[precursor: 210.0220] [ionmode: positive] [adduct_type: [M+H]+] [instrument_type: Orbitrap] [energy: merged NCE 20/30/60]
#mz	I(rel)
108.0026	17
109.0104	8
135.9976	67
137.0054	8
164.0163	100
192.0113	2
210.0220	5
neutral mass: 209.0147
precursor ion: C9H8NO3S+
fragments: 164.0163 C8H6NOS+
neutral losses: CH2O2 (formic acid (or H2O + CO)) to 164.0163
formula: C9H7NO3S
rdbe: 7
groups: carboxylic acid; benzene ring
smiles: c1cccc2sn(CC(=O)O)c(=O)c12
